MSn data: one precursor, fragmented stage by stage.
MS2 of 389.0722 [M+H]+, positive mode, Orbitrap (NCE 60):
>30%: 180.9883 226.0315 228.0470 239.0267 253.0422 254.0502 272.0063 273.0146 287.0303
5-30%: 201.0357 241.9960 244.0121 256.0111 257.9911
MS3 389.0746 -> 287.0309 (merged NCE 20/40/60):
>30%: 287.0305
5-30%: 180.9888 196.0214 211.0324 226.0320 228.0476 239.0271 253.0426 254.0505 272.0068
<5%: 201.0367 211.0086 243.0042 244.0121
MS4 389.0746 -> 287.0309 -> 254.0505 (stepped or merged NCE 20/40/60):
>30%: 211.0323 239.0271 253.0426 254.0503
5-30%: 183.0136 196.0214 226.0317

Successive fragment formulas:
C17H17N4O3S2+ -(C3H6N2O2)-> C14H11N2OS2+ -(HS)-> C14H10N2OS+
Q: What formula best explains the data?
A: C17H16N4O3S2
Q: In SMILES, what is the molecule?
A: CNC(=O)NC(=O)CSc1ncnc2scc(-c3cccc(OC)c3)c12
